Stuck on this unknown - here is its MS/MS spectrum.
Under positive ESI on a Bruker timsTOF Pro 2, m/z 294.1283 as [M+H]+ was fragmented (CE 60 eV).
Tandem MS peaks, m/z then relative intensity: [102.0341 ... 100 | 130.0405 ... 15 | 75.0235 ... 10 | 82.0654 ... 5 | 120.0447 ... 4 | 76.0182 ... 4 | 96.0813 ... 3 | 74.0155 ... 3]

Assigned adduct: [M+H]+. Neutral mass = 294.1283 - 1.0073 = 293.1210 Da.
Accurate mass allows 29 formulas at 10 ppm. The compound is C14H19N3O2S (+4.2 ppm, 7 rings plus double bonds).
Major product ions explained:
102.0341 C7H4N+, loss of C7H16N2O2S
82.0654 C5H8N+, loss of C9H12N2O2S
75.0235 C6H3+, loss of C8H17N3O2S
Identified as CC(N)C1CCCN(S(=O)(=O)c2cccc(C#N)c2)C1 (molecular formula C14H19N3O2S).
